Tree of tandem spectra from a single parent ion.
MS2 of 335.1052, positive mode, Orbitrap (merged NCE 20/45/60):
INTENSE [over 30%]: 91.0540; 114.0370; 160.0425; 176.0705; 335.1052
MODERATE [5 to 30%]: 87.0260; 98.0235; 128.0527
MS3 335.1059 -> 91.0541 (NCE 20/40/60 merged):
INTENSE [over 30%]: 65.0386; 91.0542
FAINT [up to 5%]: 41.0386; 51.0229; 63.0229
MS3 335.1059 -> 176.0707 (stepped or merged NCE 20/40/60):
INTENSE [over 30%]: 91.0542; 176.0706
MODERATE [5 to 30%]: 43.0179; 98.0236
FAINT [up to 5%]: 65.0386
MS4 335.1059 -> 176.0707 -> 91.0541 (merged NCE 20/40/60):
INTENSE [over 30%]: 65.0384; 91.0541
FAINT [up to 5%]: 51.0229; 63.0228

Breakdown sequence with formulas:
C16H19N2O4S+ -(C9H12N2O4S)-> C7H7+
C16H19N2O4S+ -(C6H9NO2S)-> C10H10NO2+ -(C3H3NO2)-> C7H7+
Question: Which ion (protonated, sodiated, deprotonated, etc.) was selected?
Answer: [M+H]+
Question: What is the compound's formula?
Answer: C16H18N2O4S
Question: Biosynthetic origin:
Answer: Amino acids and Peptides; β-lactams; Penicillins
Question: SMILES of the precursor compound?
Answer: CC1(C)SC2C(NC(=O)Cc3ccccc3)C(=O)N2C1C(=O)O
Question: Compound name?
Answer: penicillin g
